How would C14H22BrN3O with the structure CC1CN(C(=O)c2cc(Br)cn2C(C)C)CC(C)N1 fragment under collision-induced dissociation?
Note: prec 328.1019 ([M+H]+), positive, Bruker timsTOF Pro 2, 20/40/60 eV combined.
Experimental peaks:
{213.987, 999} = C8H9BrNO+;{171.940, 723} = C5H3BrNO+;{143.945, 232} = C4H3BrN+;{328.103, 133} = C14H23BrN3O+;{116.934, 38};{92.934, 34};{141.103, 24} = C7H13N2O+
CCS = 178.0
